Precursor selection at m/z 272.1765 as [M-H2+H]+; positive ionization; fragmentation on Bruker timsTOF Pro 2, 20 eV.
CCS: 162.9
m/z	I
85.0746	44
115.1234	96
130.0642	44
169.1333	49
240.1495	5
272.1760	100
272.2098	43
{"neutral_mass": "273.1841", "candidate_formulas": "C16H23N3O (+2.8 ppm), C15H28ClNO (-3.9 ppm), C9H20FN9 (+8.4 ppm); 7 CHNOPSFCl formulas within 10 ppm", "formula": "C16H23N3O", "rdbe": "7", "name": "methyl({[1-(1,2,3,4-tetrahydroisoquinoline-3-carbonyl)pyrrolidin-3-yl]methyl})amine", "smiles": "CNCC1CCN(C(=O)C2Cc3ccccc3CN2)C1"}
